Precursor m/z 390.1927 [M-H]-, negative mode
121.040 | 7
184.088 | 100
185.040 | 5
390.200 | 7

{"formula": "C22H25N5O2", "fragments": "184.088 C11H10N3-, 121.040 C6H5N2O-", "smiles": "CCn1ccnc1C1OCCCC1C(=O)Nc1cc(C)nc(-c2ccccc2)n1", "instrument": "Bruker timsTOF Pro 2", "collision_energy": "40 eV", "ccs": "199.4"}
